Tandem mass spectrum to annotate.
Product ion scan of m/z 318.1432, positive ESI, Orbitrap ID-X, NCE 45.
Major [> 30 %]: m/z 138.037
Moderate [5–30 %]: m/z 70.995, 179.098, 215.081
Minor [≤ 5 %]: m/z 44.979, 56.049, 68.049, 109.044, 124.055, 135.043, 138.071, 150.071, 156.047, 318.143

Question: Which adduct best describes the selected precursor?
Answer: [M+H]+
Question: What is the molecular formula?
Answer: C17H20FN3S
Question: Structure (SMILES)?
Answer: Fc1ccccc1N1CCN(Cc2csc(C3CC3)n2)CC1
